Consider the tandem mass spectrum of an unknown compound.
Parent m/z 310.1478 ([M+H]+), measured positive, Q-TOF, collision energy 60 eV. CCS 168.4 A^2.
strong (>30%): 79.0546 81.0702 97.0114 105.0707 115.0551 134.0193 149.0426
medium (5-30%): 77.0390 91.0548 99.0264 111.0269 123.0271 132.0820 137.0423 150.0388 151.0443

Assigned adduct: [M+H]+. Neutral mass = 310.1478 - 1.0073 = 309.1405 Da.
Elemental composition C16H23NO3S (+2.1 ppm, RDBE 6), picked from 25 formulas within 10 ppm.
Product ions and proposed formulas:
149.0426 C9H9S+, loss of C7H15NO3
134.0193 C8H6S+, loss of C8H18NO3
97.0114 C5H5S+, loss of C11H19NO3
81.0702 C6H9+, loss of C10H15NO3S
79.0546 C6H7+, loss of C10H17NO3S
All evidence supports C16H23NO3S with the connectivity C(NC(=O)C1(O)CCCCC1)C1(C)OCCc2sccc21.
